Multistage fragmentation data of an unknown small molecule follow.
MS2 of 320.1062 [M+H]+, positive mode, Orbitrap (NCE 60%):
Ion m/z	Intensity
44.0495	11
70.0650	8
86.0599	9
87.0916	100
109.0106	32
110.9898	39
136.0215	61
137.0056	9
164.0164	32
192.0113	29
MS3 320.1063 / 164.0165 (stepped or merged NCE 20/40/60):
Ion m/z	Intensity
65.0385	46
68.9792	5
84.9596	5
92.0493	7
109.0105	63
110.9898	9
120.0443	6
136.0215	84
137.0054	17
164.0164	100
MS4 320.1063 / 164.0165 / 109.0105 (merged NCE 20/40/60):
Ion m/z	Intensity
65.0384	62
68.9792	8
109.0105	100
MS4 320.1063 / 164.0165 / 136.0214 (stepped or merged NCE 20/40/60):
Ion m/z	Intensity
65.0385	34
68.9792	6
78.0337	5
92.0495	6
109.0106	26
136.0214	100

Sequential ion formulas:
C15H18N3O3S+, minus C7H12N2O2 gives C8H6NOS+, minus C2HNO gives C6H5S+
C15H18N3O3S+, minus C7H12N2O2 gives C8H6NOS+, minus CO gives C7H6NS+
Formula	C15H17N3O3S
Smiles	CC(=O)N1CCN(C(=O)Cc2cc(-c3cccs3)on2)CC1
